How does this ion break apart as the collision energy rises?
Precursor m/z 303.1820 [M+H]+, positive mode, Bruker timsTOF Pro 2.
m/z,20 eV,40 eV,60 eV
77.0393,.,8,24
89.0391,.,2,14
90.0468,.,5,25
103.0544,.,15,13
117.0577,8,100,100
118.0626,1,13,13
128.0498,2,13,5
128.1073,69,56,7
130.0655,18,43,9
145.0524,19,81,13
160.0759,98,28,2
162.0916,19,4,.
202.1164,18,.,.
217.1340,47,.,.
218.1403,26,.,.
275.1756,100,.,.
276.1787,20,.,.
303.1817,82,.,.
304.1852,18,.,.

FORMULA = C16H22N4O2
SMILES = COc1cccc(-n2cc(CN3CC(C)OC(C)C3)nn2)c1
NAME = (2R,6S)-4-{[1-(3-methoxyphenyl)-1H-1,2,3-triazol-4-yl]methyl}-2,6-dimethylmorpholine
